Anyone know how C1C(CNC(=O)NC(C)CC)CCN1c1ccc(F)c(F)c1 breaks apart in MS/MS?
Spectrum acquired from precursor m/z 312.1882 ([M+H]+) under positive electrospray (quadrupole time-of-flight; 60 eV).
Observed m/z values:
'113.021','495' C6H3F2+
'114.028','171' C6H4F2+
'127.036','168' C7H5F2+
'140.031','1000' C7H4F2N+
'141.030','192'
'142.047','625' C7H6F2N+
'154.047','246' C8H6F2N+
'168.063','221' C9H8F2N+
'179.054','165' C10H7F2N+
'180.063','205' C10H8F2N+
'181.070','169' C10H9F2N+
'194.078','425' C11H10F2N+
CCS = 172.4
